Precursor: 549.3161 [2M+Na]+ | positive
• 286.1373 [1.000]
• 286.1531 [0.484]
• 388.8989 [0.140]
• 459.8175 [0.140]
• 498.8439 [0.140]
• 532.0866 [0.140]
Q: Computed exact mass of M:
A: 263.1634
Q: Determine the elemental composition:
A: C14H21N3O2
Q: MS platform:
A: Bruker timsTOF Pro 2
Q: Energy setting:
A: 60 eV
Q: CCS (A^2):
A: 233.3
